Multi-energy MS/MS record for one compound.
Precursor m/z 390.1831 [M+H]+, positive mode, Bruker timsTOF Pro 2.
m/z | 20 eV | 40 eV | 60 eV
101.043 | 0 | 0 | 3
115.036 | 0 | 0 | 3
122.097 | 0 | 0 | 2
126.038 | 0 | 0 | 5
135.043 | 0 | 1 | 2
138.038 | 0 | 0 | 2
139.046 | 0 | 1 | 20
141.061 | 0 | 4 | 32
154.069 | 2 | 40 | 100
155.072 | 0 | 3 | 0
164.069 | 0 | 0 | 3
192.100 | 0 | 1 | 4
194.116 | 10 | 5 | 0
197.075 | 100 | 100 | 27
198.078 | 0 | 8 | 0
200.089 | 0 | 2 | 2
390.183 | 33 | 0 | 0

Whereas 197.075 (C9H13N2OS+) is the most intense fragment under gentle conditions, 154.069 (C8H12NS+) prevails under harsh ones.
Note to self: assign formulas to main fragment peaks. 197.075 C9H13N2OS+, 154.069 C8H12NS+, 141.061 C4H8F3N2+, 139.046 C4H6F3N2+. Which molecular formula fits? C18H26F3N3OS. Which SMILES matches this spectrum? CCc1nc(CCNC(=O)N2CCC(C(F)(F)F)C3(CCC3)C2)sc1C. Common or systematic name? N-[2-(4-ethyl-5-methyl-1,3-thiazol-2-yl)ethyl]-9-(trifluoromethyl)-6-azaspiro[3.5]nonane-6-carboxamide.
